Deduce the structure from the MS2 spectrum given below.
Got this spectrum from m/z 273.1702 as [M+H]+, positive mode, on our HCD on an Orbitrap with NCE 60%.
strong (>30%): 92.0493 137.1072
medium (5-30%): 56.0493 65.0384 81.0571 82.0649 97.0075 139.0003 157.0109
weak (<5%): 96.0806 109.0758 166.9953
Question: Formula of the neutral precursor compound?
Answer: C15H20N4O
Question: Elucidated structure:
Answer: Cc1nn(C)c(C)c1C(C)C(=O)NCc1cccnc1
